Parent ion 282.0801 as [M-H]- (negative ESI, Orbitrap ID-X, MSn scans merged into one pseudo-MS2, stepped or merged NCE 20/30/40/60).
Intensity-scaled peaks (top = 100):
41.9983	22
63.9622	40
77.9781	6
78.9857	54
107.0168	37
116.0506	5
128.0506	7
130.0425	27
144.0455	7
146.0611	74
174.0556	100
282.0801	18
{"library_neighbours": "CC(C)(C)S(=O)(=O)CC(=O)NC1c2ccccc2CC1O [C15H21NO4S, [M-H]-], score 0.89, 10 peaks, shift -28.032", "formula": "C13H17NO4S", "name": "N-[(1S,2R)-2-hydroxy-2,3-dihydro-1H-inden-1-yl]-2-methanesulfonylpropanamide", "smiles": "CC(C(=O)NC1c2ccccc2CC1O)S(C)(=O)=O"}
